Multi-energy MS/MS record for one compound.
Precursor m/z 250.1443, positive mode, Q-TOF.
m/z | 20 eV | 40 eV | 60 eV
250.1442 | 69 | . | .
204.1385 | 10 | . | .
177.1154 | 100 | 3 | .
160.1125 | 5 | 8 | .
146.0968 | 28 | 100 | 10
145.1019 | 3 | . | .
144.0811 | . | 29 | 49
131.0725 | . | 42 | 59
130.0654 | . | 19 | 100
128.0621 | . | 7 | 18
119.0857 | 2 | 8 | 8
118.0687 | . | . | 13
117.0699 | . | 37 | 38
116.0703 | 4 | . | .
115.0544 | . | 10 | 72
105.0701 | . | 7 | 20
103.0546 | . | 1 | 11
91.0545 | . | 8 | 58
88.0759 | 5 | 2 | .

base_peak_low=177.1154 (C11H15NO+); base_peak_high=130.0654 (C9H8N+)
ADDUCT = [M+H]+
FRAGMENTS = 177.1154 C11H15NO+, 146.0968 C10H12N+, 144.0811 C10H10N+, 131.0725 C6H11O3+, 130.0654 C9H8N+, 128.0621 C10H8+, 117.0699 C9H9+, 115.0544 C9H7+
FORMULA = C14H19NO3
NAME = 2-[2-(2-methylphenyl)morpholin-4-yl]propanoic acid
SMILES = Cc1ccccc1C1CN(C(C)C(=O)O)CCO1
